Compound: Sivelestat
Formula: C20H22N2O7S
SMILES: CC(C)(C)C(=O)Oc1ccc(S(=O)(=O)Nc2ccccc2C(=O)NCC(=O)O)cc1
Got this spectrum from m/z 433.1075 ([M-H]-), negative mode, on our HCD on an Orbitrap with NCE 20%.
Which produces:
433.1056 (91), 389.1162 (29), 331.0379 (100), 287.0487 (22), 223.0872 (5), 156.9964 (56)
